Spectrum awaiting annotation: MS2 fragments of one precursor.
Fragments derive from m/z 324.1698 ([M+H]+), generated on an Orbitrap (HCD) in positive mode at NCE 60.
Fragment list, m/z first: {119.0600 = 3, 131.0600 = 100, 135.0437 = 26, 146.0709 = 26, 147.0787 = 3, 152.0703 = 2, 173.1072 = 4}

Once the [M+H]+ adduct is accounted for, M = 324.1698 - 1.0073 = 323.1625 Da.
Considering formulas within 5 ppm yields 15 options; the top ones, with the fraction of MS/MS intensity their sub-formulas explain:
C14H22ClN7 0.0 ppm, 83%
C19H21N3O2 -2.6 ppm, 100%
C12H21N9S -4.8 ppm, 83%
C19H21N3O2 is favoured by the fragmentation data (-2.6 ppm; RDBE 11).
Product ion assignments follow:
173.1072 C11H13N2+, loss of C8H9NO2
146.0709 C8H8N3+, loss of C11H14O2
135.0437 C8H7O2+, loss of C11H15N3; methylenedioxybenzyl or methoxybenzoyl
131.0600 C8H7N2+, loss of C11H15NO2
Thus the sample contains 2-METHOXY-N-{[1-(PROPAN-2-YL)-1H-1,3-BENZODIAZOL-5-YL]METHYL}BENZAMIDE (C19H21N3O2), drawn as COc1ccccc1C(=O)NCc1ccc2c(c1)ncn2C(C)C.
